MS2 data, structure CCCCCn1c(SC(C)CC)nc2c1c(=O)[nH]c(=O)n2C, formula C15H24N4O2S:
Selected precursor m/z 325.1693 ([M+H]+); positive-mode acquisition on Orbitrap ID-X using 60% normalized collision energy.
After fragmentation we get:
[43.0542,3],[84.0555,3],[99.0188,6],[128.0276,32],[156.0225,26],[158.0018,4],[199.0284,100],[269.1067,13]
